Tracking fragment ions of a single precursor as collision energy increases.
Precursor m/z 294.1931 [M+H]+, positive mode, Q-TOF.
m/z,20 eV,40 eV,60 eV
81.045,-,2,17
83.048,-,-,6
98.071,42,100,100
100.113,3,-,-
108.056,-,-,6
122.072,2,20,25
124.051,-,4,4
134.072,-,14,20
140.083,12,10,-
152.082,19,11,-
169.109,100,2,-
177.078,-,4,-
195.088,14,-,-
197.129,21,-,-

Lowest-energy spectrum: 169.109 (C7H13N4O+) on top. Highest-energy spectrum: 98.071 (C4H8N3+) on top.
formula: C14H23N5O2
smiles: Cn1ccc(NC(=O)CCNC(=O)NC2CCCCC2)n1
name: 3-[(cyclohexylcarbamoyl)amino]-N-(1-methyl-1H-pyrazol-3-yl)propanamide
